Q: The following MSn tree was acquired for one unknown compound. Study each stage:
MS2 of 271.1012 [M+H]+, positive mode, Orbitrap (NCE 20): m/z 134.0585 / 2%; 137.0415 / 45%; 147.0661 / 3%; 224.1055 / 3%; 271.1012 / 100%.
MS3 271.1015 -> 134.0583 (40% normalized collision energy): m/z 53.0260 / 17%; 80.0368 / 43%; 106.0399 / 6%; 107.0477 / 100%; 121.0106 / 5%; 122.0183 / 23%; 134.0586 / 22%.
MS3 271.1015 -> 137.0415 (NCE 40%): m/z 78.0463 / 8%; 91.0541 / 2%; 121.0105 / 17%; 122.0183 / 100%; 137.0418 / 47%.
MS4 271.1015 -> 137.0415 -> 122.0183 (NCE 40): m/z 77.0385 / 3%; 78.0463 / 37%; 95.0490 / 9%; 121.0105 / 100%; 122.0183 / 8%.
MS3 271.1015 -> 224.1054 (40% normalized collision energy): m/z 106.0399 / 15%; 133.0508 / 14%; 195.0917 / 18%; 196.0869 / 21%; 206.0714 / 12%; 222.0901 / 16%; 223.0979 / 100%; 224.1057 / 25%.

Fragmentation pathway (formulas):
C14H15N4S+ -(C8H9S)-> C6H6N4+
C14H15N4S+ -(C6H6N4)-> C8H9S+ -(CH3)-> C7H6S+
C14H15N4S+ -(CH3S)-> C13H12N4+
Formula: C14H14N4S
Smiles: CSc1ccc(CNc2cnc3[nH]ncc3c2)cc1
